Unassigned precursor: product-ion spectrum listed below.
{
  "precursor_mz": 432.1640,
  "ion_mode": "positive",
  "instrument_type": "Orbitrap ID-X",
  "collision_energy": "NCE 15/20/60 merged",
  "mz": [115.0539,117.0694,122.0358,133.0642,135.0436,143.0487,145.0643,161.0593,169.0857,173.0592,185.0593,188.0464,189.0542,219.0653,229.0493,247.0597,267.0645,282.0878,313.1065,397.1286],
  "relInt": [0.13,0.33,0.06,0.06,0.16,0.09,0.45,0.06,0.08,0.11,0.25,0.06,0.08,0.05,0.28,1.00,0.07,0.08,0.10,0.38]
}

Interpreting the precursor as [M+NH4]+ gives M = 432.1640 - 18.0338, i.e. 414.1302 Da.
Candidate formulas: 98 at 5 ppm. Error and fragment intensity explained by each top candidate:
C19H14N10O2 +0.1 ppm, 81%
C15H19FN6O7 +0.6 ppm, 83%
C16H23FN6O2S2 -1.5 ppm, 88%
C22H22O8 -3.1 ppm, 90%
C22H22O8 (-3.1 ppm, RDBE 12) gives the best fit to the product ions.
Interpretation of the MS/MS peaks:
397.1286 C22H21O7+, loss of H5NO
313.1065 C18H17O5+, loss of C4H9NO3
247.0597 C13H11O5+, loss of C9H15NO3
229.0493 C13H9O4+, loss of C9H17NO4
185.0593 C12H9O2+, loss of C10H17NO6
173.0592 C11H9O2+, loss of C11H17NO6
145.0643 C10H9O+, loss of C12H17NO7
135.0436 C8H7O2+, loss of C14H19NO6
115.0539 C9H7+, loss of C13H19NO8
Compound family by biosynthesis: Shikimates and Phenylpropanoids > Lignans > Arylnaphthalene and aryltetralin lignans
Biological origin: Sinopodophyllum hexandrum, Podophyllum peltatum, among others
The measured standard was podophyllotoxin (C22H22O8), SMILES COc1cc(C2c3cc4c(cc3C(O)C3COC(=O)C23)OCO4)cc(OC)c1OC.
